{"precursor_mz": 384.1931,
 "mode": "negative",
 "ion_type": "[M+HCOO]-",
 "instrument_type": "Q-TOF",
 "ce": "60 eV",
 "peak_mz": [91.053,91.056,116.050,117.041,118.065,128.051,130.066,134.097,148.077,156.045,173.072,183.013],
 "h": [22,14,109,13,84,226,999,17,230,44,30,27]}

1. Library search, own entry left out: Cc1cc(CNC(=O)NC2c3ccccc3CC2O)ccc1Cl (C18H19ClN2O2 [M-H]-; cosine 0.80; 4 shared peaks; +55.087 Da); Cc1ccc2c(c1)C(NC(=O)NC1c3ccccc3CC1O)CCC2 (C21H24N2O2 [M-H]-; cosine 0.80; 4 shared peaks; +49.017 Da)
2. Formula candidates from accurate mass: C20H25N3O2 (+0.6 ppm), C13H25N9S (-1.4 ppm), C12H30ClN7S (-6.8 ppm); 28 CHNOPSFCl formulas within 10 ppm
3. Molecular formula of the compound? C20H25N3O2
4. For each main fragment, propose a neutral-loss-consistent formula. 173.072 C10H9N2O-, 156.045 C10H6NO-, 148.077 C9H10NO-, 130.066 C9H8N-, 128.051 C9H6N-, 118.065 C8H8N-, 116.050 C8H6N-
5. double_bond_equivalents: 10
6. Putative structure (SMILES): CC(C)C(CNC(=O)NC1c2ccccc2CC1O)c1cccnc1
